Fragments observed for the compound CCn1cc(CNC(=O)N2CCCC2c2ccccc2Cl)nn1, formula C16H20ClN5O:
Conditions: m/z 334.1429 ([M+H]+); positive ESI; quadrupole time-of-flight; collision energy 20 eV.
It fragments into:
110.072:3[C5H8N3+] 127.098:6[C5H11N4+] 153.078:46[C6H9N4O+] 165.048:22[C10H10Cl+] 180.058:6[C10H11ClN+] 182.074:100[C10H13ClN+] 208.053:23[C11H11ClNO+] 225.080:7[C11H14ClN2O+] 334.143:21[C16H21ClN5O+]
